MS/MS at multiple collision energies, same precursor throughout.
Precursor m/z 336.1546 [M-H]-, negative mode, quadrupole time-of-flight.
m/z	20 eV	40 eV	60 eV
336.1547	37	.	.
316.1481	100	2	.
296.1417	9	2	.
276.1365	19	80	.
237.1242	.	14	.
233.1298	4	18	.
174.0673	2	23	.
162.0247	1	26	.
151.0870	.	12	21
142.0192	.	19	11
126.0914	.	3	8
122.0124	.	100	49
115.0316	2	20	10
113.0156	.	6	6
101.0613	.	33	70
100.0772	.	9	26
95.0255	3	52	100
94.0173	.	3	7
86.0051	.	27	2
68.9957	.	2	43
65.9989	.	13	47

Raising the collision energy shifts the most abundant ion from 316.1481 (C14H20F2N3O3-) to 95.0255 (C4H3N2O-).
Question: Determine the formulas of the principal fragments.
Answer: 316.1481 C14H20F2N3O3-; 237.1242 C12H17N2O3-; 174.0673 C9H8N3O-; 162.0247 C5H4F2N2O2-; 151.0870 C8H11N2O-; 115.0316 C4H4FN2O-; 100.0772 C5H10NO-; 95.0255 C4H3N2O-
Question: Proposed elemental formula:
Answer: C14H22F3N3O3
Question: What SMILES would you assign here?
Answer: CC(C)(C)C(=O)N1CCCC1C(=O)NCC(=O)NCC(F)(F)F
